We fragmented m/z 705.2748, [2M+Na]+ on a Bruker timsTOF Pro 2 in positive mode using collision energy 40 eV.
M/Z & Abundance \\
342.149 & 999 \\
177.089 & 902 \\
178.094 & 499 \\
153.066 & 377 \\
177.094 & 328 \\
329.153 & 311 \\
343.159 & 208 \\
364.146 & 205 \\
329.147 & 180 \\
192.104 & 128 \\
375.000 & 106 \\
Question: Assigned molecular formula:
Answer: C20H20FNO3
Question: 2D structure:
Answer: O=C(O)Cc1cccc(C(=O)N(Cc2ccccc2F)C2CCC2)c1
